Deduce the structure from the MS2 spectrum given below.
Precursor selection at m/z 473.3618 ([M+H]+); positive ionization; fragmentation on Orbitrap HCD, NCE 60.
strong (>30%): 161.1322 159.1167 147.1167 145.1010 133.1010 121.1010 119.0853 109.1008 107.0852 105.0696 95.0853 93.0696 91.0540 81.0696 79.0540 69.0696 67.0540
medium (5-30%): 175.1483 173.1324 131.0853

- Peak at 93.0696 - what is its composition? C7H9+
- What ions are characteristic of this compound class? 69.0696 = prenyl cation
- Determine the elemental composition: C30H48O4
- Double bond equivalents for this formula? 7
- What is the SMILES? CC(C(O)C=CC(C)(C)O)C1CCC2(C)C3C(=O)C=C4C(CCC(O)C4(C)C)C3(C)CCC12C
